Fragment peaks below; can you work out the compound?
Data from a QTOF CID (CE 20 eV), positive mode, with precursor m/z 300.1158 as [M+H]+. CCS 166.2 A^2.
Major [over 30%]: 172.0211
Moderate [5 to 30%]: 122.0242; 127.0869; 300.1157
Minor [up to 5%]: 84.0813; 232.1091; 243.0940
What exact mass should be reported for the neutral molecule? 299.1081. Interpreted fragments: 172.0211 C7H4F2NO2+, 127.0869 C6H11N2O+, 122.0242 C6H4NO2+. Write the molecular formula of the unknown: C13H15F2N3O3. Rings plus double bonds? 7. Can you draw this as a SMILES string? CCN(C(=O)c1ccc(OC(F)F)nc1)C1CCNC1=O. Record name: 6-(difluoromethoxy)-N-ethyl-N-(2-oxopyrrolidin-3-yl)pyridine-3-carboxamide.
